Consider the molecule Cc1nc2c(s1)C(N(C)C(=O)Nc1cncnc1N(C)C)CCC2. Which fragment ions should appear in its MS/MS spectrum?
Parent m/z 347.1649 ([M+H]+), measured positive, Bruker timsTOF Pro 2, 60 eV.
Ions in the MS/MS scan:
83.0605: 7%, 95.0245: 4%, 110.0715: 4%, 111.0268: 11%, 111.0557: 12%,
121.0515: 5%, 122.0354: 12%, 124.0510: 18%, 137.0827: 5%, 138.0665: 15%,
152.0535: 8%, 165.0776: 100%
CCS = 179.6
